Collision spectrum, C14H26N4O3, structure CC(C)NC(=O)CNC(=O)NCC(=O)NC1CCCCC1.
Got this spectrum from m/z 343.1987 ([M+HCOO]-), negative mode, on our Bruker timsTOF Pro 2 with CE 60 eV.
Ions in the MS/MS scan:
**large (> 30 %)** 155.1187 [C8H15N2O-] 115.0867 [C5H11N2O-]
**medium (5–30 %)** 73.0403 [C2H5N2O-]
**small (≤ 5 %)** 153.1023 [C8H13N2O-] 98.0978 [C6H12N-] 141.0659 [C6H9N2O2-] 181.0989 [C9H13N2O2-]
